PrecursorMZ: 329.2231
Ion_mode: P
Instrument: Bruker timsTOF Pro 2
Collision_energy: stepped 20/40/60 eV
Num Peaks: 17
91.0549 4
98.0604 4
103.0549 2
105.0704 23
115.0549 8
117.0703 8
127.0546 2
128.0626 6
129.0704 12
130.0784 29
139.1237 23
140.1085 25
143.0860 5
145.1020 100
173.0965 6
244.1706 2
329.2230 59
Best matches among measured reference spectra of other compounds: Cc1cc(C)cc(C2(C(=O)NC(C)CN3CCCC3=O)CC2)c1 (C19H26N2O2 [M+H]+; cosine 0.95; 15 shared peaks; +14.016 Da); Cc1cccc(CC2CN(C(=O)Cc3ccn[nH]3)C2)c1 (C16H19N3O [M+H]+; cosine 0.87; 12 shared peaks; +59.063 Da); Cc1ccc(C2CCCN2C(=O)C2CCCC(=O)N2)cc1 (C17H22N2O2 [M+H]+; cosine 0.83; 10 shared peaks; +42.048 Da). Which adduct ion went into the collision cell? [M+H]+. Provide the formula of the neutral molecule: C20H28N2O2. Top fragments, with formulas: 145.1020 C11H13+, 140.1085 C8H14NO+, 139.1237 C8H15N2+, 130.0784 C10H10+, 105.0704 C8H9+. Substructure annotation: amide; lactam; benzene ring. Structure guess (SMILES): Cc1cc(C)cc(C2(C(=O)NCC(C)CN3CCCC3=O)CC2)c1. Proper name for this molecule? 1-(3,5-dimethylphenyl)-N-[2-methyl-3-(2-oxopyrrolidin-1-yl)propyl]cyclopropane-1-carboxamide.
